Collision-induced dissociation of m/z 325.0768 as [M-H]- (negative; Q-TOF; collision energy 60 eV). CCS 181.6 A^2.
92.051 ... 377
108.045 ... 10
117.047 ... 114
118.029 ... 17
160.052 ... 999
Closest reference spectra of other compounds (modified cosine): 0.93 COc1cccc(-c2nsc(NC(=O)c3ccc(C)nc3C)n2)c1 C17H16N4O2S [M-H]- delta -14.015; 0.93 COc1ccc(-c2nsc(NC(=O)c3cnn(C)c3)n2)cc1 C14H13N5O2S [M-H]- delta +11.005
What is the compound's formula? C16H14N4O2S
2D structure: COc1ccc(-c2nsc(NC(=O)c3ccc(C)nc3)n2)cc1
